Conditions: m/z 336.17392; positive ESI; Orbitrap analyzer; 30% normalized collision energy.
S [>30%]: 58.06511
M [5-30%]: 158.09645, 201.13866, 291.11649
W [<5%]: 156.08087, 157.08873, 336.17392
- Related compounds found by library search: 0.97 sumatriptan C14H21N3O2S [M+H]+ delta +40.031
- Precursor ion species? [M+H]+
- Possible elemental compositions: C17H25N3O2S (-0.3 ppm), C15H27FNO4P (+1.4 ppm), C12H25F4N3OS (+3.6 ppm), C12H20F3N7O (-4.5 ppm); 16 CHNOPSFCl formulas within 5 ppm
- Which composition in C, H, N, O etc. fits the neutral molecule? C17H25N3O2S
- Any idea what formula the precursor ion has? C17H26N3O2S+
- Identify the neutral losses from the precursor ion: C2H7N (dimethylamine or ethylamine) to 291.11649
- Peaks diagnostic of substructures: 58.06511 = dimethyliminium
- Assign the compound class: Indoles and derivatives / Tryptamines and derivatives
- Resolved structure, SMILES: c1(CS(=O)(=O)N2CCCC2)ccc2[nH]cc(CCN(C)C)c2c1
- Compound: Almotriptan
